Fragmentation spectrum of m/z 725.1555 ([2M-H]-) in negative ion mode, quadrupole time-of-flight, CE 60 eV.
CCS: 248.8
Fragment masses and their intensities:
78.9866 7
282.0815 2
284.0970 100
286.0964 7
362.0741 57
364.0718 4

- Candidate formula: C14H19ClFN3O3S
- Best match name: N-[1-(3-chloro-4-fluorophenyl)pyrrolidin-3-yl]-2-methanesulfonamidopropanamide
- Candidate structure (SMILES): Clc1cc(N2CCC(NC(=O)C(C)NS(C)(=O)=O)C2)ccc1F
